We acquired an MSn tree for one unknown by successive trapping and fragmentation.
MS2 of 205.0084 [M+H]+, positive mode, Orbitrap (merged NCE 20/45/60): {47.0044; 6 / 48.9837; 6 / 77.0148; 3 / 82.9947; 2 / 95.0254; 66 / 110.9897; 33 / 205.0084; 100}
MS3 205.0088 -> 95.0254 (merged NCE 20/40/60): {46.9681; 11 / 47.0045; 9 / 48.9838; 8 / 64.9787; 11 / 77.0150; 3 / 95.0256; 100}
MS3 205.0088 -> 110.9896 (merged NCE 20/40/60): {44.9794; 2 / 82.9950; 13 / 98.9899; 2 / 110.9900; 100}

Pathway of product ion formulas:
C7H10O3PS+ -(C2H7O2P)-> C5H3OS+
Q: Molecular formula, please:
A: C7H9O3PS
Q: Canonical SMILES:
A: CP(C)(=O)c1csc(C(=O)O)c1
